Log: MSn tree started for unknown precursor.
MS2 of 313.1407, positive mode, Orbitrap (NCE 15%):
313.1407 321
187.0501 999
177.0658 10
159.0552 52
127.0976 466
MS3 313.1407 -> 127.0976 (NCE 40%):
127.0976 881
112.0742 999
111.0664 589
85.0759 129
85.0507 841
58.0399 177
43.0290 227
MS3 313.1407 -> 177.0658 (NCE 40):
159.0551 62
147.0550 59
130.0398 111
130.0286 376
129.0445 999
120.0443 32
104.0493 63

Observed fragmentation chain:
C15H17N6O2+ -(C10H6N2O2)-> C5H11N4+
How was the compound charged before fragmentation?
[M+H]+
Determine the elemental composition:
C15H16N6O2
Enter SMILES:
CC(C)c1nc(NC(=O)Cn2cnc3ccccc3c2=O)n[nH]1
What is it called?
N-(5-isopropyl-1H-1,2,4-triazol-3-yl)-2-(4-oxo-3(4H)-quinazolinyl)acetamide
